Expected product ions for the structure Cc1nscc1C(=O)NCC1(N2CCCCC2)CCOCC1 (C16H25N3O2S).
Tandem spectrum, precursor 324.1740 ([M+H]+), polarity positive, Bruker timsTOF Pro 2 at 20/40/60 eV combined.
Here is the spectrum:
           n  mass/charge    INTENSITY        label
           1       84.975          107
           2       86.097          601      C5H12N+
           3       97.065          305       C6H9O+
           4      126.001         1000     C5H4NOS+
           5      209.075           76  C10H13N2OS+
           6      239.086          347 C11H15N2O2S+
           7      324.175          924 C16H26N3O2S+
